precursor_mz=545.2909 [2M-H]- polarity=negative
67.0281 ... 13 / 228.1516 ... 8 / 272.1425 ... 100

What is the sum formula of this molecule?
C15H19N3O2
Assigned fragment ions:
228.1516 C14H18N3-
Candidate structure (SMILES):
c1cnn(CCC(C)Nc2cc(C)cc(C(=O)O)c2)c1
Instrument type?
Bruker timsTOF Pro 2
Energy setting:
40 eV
Collision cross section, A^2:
236.4
